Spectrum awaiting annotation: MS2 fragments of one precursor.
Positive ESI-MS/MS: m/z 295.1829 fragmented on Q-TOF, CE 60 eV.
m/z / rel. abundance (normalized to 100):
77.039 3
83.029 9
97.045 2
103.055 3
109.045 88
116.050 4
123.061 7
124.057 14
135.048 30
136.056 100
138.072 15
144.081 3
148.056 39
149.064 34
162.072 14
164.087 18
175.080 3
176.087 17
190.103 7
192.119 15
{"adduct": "[M+H]+", "neutral_mass": "294.1744", "precursor_ion": "C16H24FN2O2+", "fragments": "149.064 C9H8FN+; 148.056 C9H7FN+; 136.056 C8H7FN+; 135.048 C8H6FN+; 109.045 C7H6F+", "diagnostic_ions": "109.045 = fluorobenzyl", "formula": "C16H23FN2O2", "rdbe": "6", "groups": "amide, aniline nitrogen, benzene ring, piperidine, aryl fluoride", "smiles": "CCOCC(=O)NC1CCCN(c2ccc(F)cc2C)C1"}
